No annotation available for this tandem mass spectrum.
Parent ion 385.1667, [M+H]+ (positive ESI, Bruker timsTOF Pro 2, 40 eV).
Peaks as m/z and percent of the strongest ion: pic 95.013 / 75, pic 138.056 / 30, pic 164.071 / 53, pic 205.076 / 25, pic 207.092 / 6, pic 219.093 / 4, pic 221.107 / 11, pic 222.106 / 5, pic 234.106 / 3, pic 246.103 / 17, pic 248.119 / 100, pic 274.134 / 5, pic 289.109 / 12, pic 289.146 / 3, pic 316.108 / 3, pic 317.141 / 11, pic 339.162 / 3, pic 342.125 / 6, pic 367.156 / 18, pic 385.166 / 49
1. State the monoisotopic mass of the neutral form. 384.1586
2. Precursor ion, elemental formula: C23H21N4O2+
3. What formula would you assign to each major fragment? 248.119 C16H14N3+, 205.076 C14H9N2+, 164.071 C9H10NO2+, 138.056 C7H8NO2+, 95.013 C5H3O2+
4. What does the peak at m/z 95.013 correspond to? C5H3O2+
5. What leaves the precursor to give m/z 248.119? C7H7NO2
6. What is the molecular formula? C23H20N4O2
7. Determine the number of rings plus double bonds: 16
8. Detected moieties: amide, benzene ring, piperazine, furan
9. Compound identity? 1-[4-(furan-2-carbonyl)piperazin-1-yl]-4-phenylphthalazine
10. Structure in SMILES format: O=C(c1ccco1)N1CCN(c2nnc(-c3ccccc3)c3ccccc23)CC1
